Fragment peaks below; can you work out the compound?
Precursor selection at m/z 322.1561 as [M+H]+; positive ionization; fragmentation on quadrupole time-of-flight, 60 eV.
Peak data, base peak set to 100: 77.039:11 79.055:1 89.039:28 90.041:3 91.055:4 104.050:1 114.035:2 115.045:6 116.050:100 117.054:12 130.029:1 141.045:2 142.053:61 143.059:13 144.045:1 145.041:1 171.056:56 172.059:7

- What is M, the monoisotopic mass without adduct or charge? 321.1477
- Going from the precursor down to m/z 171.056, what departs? C9H13NO
- Signature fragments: 77.039 = phenyl
- What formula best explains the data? C19H19N3O2
- Sum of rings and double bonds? 12
- Detected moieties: amide, methoxy, benzene ring, pyrazole
- Structural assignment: COc1cc(NC(=O)c2ccn(-c3ccccc3)n2)c(C)cc1C
